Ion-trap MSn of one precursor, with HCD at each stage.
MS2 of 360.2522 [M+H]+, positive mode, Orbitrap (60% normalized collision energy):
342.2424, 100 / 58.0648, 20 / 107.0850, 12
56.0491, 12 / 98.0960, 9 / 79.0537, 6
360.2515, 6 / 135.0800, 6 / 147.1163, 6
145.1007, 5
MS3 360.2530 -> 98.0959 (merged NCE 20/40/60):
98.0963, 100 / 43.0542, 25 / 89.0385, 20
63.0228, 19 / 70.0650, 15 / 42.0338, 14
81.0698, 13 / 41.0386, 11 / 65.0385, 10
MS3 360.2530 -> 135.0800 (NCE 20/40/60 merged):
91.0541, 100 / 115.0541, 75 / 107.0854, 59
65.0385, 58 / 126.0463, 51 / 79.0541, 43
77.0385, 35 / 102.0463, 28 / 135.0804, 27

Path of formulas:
C22H34NO3+ -(C16H22O3)-> C6H12N+
C22H34NO3+ -(C13H23NO2)-> C9H11O+
1. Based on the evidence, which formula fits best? C22H33NO3
2. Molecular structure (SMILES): C=C1C2CC3(C1O)C1CC4C5(C)CCC(O)C4(C1N(CC)C5)C3CC2O
3. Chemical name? 12-epi-Napelline
4. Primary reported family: Ranunculaceae
